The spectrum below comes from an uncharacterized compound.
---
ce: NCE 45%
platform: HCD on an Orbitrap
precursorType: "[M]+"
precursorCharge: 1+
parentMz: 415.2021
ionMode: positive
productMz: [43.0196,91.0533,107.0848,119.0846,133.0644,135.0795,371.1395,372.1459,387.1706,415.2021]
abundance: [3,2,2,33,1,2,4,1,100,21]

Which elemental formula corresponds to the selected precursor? C26H27N2O3+. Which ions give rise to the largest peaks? 387.1706 C24H23N2O3+, 371.1395 C23H19N2O3+. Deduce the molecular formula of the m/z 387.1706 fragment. C24H23N2O3+. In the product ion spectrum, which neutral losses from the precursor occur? C2H4 (ethylene) to 387.1706. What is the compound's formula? C26H27N2O3+. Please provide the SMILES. CCOC(=O)c1ccccc1-c1c2ccc(=[N+](C)C)cc-2oc2cc(N(C)C)ccc12. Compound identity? tetramethylrhodamine ethyl ester(1+).
